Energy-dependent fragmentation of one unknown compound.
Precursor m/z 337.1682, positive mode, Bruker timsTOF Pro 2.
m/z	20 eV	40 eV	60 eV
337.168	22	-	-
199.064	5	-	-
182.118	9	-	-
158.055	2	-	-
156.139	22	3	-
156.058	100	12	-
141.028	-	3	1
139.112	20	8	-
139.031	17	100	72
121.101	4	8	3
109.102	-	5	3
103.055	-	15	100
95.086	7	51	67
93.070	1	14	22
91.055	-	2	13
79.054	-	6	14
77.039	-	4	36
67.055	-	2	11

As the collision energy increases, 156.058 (C8H11ClN+) gives way to 103.055 (C8H7+) as the dominant ion.
{"adduct": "[M+H]+", "fragments": "156.139 C9H18NO+, 156.058 C8H11ClN+, 139.112 C9H15O+, 139.031 C8H8Cl+, 103.055 C8H7+, 95.086 C7H11+, 93.070 C7H9+, 91.055 C7H7+", "formula": "C18H25ClN2O2", "smiles": "O=C(NCCc1cccc(Cl)c1)NC1CCCC12CCOCC2"}
